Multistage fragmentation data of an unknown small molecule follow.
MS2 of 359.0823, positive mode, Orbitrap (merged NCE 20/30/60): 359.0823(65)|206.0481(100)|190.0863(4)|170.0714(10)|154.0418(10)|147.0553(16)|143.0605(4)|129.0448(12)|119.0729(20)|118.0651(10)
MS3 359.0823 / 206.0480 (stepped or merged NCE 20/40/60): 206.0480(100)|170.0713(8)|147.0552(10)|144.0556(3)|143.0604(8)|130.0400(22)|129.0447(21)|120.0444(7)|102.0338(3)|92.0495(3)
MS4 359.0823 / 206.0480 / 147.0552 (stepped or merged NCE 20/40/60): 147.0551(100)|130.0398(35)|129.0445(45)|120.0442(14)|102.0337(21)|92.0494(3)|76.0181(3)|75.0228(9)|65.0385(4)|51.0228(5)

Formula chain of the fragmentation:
C18H17Cl2N4+, minus C8H8ClN gives C10H9ClN3+
- which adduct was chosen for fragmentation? [M+H]+
- Write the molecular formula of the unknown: C18H16Cl2N4
- Best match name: 2-chloro-3-[4-(4-chlorophenyl)-1-piperazinyl]quinoxaline
- Putative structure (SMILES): Clc1ccc(N2CCN(c3nc4ccccc4nc3Cl)CC2)cc1
